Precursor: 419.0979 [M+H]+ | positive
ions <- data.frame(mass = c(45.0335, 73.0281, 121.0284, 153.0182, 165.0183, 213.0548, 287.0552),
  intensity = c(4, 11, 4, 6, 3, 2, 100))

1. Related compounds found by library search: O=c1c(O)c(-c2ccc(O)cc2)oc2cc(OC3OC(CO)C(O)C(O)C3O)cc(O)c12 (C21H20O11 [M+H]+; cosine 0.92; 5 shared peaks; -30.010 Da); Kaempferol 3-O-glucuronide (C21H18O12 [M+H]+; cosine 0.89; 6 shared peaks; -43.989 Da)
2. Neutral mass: 418.0900
3. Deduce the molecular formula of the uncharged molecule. C20H18O10
4. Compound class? Flavonoids / Flavonoid glycosides
5. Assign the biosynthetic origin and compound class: Shikimates and Phenylpropanoids / Flavonoids
6. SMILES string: O=c1c(OC2OCC(O)C(O)C2O)c(-c2ccc(O)cc2)oc2cc(O)cc(O)c12
7. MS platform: Orbitrap ID-X
8. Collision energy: stepped or merged NCE 15/20/60
